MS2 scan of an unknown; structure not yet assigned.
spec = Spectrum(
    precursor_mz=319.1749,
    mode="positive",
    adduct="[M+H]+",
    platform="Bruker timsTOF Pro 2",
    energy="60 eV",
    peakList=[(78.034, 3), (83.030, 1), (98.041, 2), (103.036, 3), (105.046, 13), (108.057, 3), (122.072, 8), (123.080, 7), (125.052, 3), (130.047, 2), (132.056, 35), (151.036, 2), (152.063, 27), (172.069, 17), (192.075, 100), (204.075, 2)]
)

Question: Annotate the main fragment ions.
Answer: 192.075 C7H9F3N3+
Question: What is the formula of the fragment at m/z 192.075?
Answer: C7H9F3N3+
Question: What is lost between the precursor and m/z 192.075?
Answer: C7H13NO
Question: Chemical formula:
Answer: C14H21F3N4O
Question: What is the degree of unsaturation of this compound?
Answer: 5
Question: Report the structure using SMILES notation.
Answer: c1(CN(C)C(=O)CCCC)nnc2n1CCCC2C(F)(F)F
